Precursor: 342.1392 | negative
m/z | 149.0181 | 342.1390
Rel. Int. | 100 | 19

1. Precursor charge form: [M-H]-
2. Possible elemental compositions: C17H21N5OS (-0.6 ppm), C14H19F2N5O3 (+2.6 ppm), C13H23F2NO7 (+6.5 ppm), C12H19ClFN9 (+8.4 ppm); 48 CHNOPSFCl formulas within 10 ppm
3. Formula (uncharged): C17H21N5OS
4. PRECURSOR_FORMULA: C17H20N5OS-
5. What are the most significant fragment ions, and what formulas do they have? 149.0181 C7H5N2S-
6. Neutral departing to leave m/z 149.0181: C10H15N3O
7. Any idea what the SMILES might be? CC(C)(C)C(Cn1ccnc1)NC(=O)Nc1nc2ccccc2s1
8. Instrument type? Bruker timsTOF Pro 2
9. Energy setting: stepped 20/40/60 eV
10. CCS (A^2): 196.1
